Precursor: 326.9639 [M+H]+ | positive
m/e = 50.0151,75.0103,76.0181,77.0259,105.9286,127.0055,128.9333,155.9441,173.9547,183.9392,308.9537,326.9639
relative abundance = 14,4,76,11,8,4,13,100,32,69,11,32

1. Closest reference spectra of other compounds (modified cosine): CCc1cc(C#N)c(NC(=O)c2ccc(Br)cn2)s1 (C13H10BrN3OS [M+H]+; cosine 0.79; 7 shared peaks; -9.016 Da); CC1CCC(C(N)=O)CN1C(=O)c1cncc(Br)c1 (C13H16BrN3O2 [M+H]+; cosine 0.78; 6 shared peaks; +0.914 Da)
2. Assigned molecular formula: C11H8BrClN4O
3. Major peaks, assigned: 308.9537 C11H7BrClN4+, 183.9392 C6H3BrNO+, 155.9441 C5H3BrN+, 127.0055 C5H4ClN2+, 77.0259 C5H3N+, 76.0181 C5H2N+, 75.0103 C5HN+
4. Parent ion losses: H2O (water) to 308.9537
5. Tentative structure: Brc1cncc(C(=O)NNc2cccc(Cl)n2)c1
6. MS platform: Orbitrap ID-X, MSn scans merged into one pseudo-MS2
7. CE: stepped or merged NCE 20/30/40/60
